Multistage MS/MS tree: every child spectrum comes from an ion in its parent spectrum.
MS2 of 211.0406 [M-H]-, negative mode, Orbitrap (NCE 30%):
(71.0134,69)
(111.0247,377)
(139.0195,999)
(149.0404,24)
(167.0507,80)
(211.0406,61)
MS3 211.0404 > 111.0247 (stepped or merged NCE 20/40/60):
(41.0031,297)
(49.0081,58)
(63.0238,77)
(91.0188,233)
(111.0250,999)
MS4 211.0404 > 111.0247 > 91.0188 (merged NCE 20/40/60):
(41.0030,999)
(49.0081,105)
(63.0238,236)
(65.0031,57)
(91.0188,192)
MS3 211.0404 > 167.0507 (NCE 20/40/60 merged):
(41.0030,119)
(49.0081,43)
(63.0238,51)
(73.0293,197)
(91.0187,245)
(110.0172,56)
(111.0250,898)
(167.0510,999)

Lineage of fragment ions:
C10H8FO4- -(C4H4O3)-> C6H4FO- -(FH)-> C6H3O-
C10H8FO4- -(CO2)-> C9H8FO2-
Which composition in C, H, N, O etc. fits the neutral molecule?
C10H9FO4
Suggested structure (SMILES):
OC1CC(C(=O)O)Oc2ccc(F)cc21
Common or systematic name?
6-Fluoro-4-hydroxy-3,4-dihydro-2H-1-benzopyran-2-carboxylic acid
